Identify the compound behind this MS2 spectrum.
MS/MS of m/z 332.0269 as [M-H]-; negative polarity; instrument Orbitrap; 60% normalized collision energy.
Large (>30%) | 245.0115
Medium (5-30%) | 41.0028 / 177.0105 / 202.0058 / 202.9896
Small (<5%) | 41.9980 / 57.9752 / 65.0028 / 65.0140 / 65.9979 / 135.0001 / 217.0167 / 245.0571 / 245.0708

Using [M-H]-, the arithmetic 332.0269 + 1.0073 gives 333.0342 Da for M.
Mass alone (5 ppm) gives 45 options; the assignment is C15H12ClN3O2S, error +0.9 ppm, RDBE 11.
Interpretation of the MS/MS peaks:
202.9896 C11H4ClO2-, loss of C4H7N3S
202.0058 C11H5ClNO-, loss of C4H6N2OS
177.0105 C10H6ClO-, loss of C5H5N3OS
41.9980 CNO-, loss of C14H11ClN2OS; cyanate
Structure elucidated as c1(Cl)ccccc1-c1ccc(C(=O)Nc2nnc(CC)s2)o1; its formula is C15H12ClN3O2S.
